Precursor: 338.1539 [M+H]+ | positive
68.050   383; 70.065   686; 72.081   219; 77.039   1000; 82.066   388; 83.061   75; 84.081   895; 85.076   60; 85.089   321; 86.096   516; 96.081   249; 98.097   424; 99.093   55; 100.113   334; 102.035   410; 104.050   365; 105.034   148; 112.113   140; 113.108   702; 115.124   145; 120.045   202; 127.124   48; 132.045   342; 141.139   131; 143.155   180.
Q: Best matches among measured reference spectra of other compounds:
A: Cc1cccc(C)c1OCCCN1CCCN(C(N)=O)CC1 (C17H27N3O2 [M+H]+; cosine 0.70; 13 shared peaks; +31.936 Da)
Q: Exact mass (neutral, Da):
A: 337.1460
Q: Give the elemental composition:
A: C16H23N3O3S
Q: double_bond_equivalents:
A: 7
Q: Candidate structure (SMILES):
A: c1(CS(=O)(=O)N2CCCN(CCC)CC2)noc2ccccc12
Q: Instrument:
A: Bruker timsTOF Pro 2
Q: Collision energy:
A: 60 eV
Q: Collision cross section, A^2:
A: 172.3
